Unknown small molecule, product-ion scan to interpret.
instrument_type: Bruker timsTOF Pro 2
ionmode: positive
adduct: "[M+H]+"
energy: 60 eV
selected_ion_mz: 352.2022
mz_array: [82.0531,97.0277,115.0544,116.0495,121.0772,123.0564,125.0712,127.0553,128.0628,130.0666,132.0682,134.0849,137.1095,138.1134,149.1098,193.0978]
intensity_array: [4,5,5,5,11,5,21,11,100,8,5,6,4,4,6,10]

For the [M+H]+ case the neutral comes to 352.2022 - 1.0073 = 351.1949 Da.
31 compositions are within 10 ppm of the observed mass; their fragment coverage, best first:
C21H25N3O2 +0.7 ppm, 98%
C18H26FN3O3 -2.6 ppm, 98%
C16H26ClN7 +3.1 ppm, 98%
C14H22FN9O +5.1 ppm, 98%
The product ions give C21H25N3O2 and C16H26ClN7 the same support; formula: C21H25N3O2 (+0.7 ppm, RDBE 11).
Fragment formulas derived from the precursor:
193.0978 C10H13N2O2+, loss of C11H13N
149.1098 C9H13N2+, loss of C12H13NO2
134.0849 C8H10N2+, loss of C13H16NO2
130.0666 C9H8N+, loss of C12H18N2O2
128.0628 C10H8+, loss of C11H18N3O2
127.0553 C10H7+, loss of C11H19N3O2
125.0712 C6H9N2O+, loss of C15H17NO
121.0772 C7H9N2+, loss of C14H17NO2
115.0544 C9H7+, loss of C12H19N3O2
Record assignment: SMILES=CCn1ccnc1C1OCCC1C(=O)N1Cc2ccccc2C2(CC2)C1; formula=C21H25N3O2
